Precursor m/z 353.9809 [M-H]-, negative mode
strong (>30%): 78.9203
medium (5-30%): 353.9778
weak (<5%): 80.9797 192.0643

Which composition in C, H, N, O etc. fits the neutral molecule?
C14H14BrNO3S
Fragmentation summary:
80.9797 C4HS-, 78.9203 Br-
Diagnostic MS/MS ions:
78.9203 = bromide
Moieties:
amide; methoxy; benzene ring; thiophene; aryl bromide
Candidate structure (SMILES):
COc1ccc(OC)c(CNC(=O)c2csc(Br)c2)c1
Instrument:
Bruker timsTOF Pro 2
Collision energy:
20 eV
Collision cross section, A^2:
174.8
